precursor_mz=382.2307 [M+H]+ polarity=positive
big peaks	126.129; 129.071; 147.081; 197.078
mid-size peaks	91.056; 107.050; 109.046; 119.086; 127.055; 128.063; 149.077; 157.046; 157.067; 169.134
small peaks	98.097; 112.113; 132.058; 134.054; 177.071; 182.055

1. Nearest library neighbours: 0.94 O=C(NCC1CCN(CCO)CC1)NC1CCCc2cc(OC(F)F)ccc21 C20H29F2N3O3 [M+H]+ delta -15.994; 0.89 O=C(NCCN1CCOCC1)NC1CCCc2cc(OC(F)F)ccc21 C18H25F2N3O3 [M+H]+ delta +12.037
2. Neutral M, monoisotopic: 381.2228
3. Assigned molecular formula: C20H29F2N3O2
4. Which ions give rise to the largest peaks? 197.078 C11H11F2O+; 169.134 C9H17N2O+; 157.046 C8H7F2O+; 126.129 C8H16N+
5. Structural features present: tertiary amine, urea, benzene ring, piperidine
6. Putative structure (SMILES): CN1CCC(CCNC(=O)NC2CCCc3cc(OC(F)F)ccc32)CC1
7. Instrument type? Bruker timsTOF Pro 2
8. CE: 60 eV
9. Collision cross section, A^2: 182.8
